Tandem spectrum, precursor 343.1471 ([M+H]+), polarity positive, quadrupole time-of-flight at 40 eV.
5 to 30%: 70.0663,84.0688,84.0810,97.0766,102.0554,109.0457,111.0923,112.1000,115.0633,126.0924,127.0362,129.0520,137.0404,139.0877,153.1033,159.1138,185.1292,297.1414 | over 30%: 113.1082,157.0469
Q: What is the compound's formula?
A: C16H20F2N2O4
Q: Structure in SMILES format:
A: CC(Oc1cccc(F)c1F)C(=O)N1CCN(C(C)C(=O)O)CC1
Q: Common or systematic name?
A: 2-{4-[2-(2,3-difluorophenoxy)propanoyl]piperazin-1-yl}propanoic acid
